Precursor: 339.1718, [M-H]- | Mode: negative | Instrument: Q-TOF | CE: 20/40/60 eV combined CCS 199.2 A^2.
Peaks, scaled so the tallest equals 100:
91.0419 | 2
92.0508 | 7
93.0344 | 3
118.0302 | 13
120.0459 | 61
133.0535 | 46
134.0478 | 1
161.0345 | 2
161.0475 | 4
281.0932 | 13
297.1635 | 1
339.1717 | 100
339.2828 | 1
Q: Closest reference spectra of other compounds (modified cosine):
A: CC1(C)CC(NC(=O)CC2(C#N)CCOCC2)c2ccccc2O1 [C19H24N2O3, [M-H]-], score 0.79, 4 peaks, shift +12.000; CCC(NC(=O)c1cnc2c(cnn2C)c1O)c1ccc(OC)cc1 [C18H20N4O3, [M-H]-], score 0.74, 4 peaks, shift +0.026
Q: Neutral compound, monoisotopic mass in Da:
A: 340.1787
Q: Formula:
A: C20H24N2O3
Q: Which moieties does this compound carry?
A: amide, methoxy, benzene ring
Q: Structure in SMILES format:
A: COc1ccc(C(NC(=O)c2ccc(NC(C)=O)cc2)C(C)C)cc1
Q: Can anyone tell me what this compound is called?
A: 4-acetamido-N-[1-(4-methoxyphenyl)-2-methylpropyl]benzamide
